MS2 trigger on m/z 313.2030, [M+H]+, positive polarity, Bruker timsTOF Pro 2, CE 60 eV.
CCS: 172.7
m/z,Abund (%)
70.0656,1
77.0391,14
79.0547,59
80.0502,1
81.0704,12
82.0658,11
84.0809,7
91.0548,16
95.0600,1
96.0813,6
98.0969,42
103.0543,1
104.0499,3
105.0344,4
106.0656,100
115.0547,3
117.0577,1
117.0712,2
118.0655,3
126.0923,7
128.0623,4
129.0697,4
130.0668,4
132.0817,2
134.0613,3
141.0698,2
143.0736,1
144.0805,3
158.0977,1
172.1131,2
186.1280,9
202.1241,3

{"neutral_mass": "312.1950", "precursor_ion": "C18H25N4O+", "fragments": "106.0656 C7H8N+, 98.0969 C6H12N+, 79.0547 C6H7+", "diagnostic_ions": "91.0548 = benzyl/tropylium, 84.0809 = tetrahydropyridinium (piperidine type), 77.0391 = phenyl", "formula": "C18H24N4O", "rdbe": "9", "groups": "amide; tertiary amine; benzene ring; piperidine; pyrazole", "smiles": "Cc1cnn(CC2CCCCN2C(C(N)=O)c2ccccc2)c1"}
